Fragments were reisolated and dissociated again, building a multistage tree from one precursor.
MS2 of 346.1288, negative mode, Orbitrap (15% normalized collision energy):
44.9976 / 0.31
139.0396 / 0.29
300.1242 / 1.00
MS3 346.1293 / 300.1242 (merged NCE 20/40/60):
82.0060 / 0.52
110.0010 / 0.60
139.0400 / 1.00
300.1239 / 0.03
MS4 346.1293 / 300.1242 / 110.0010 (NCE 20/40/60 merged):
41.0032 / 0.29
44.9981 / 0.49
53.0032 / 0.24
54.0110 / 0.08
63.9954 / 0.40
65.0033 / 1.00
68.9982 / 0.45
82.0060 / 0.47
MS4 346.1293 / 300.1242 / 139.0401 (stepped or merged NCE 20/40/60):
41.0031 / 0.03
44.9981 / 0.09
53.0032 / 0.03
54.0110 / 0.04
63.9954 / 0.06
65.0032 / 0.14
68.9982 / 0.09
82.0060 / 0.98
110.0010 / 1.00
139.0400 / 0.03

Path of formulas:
C18H20NO6-, minus CH2O2 gives C17H18NO4-, minus C12H16NO gives C5H2O3-
C18H20NO6-, minus CH2O2 gives C17H18NO4-, minus C10H11NO gives C7H7O3-
Ionization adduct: [M+HCOO]-
Assigned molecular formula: C17H19NO4
Structure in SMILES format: CCOc1coc(C(=O)NCCCc2ccccc2)cc1=O
